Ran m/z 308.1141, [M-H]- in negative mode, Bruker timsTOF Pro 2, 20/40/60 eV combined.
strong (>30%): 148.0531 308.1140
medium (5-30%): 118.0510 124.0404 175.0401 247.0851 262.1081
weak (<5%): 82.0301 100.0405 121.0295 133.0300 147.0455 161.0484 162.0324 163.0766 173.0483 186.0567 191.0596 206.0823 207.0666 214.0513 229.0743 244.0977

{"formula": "C15H19NO6", "neutral_losses": "CH2O2 (formic acid (or H2O + CO)) to 262.1081", "smiles": "COc1ccc2c(c1)CC(C(=O)NCC(C)(O)C(=O)O)CO2"}
